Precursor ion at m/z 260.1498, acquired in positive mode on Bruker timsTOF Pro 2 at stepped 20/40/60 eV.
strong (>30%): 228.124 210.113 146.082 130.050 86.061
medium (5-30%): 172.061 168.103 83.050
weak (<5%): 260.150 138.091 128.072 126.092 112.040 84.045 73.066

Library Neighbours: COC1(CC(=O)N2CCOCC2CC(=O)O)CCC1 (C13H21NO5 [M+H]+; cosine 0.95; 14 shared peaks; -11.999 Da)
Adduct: [M+H]+
Candidate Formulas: C12H21NO5 (+2.1 ppm), C10H18FN5O2 (-7.4 ppm), C11H22N3O2P (-9.4 ppm); 7 CHNOPSFCl formulas within 10 ppm
Formula: C12H21NO5
Neutral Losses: CH4O (methanol) to 228.124
Groups: carboxylic acid; amide; methoxy; morpholine
Smiles: COC(C)(C)CC(=O)N1CCOCC1CC(=O)O
